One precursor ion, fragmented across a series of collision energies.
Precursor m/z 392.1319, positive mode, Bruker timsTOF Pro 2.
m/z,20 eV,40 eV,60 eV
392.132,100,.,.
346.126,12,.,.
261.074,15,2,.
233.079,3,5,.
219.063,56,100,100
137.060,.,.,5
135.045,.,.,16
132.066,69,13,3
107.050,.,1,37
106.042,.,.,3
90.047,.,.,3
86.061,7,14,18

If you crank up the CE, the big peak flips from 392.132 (C17H21F3NO6+) to 219.063 (C10H10F3O2+).
adduct: [M+H]+
fragments: 346.126 C16H19F3NO4+; 261.074 C12H12F3O3+; 219.063 C10H10F3O2+; 132.066 C5H10NO3+; 86.061 C4H8NO+
formula: C17H20F3NO6
smiles: COc1cc(CCC(=O)N2CCOC(C(=O)O)C2)ccc1OCC(F)(F)F
name: 4-{3-[3-methoxy-4-(2,2,2-trifluoroethoxy)phenyl]propanoyl}morpholine-2-carboxylic acid
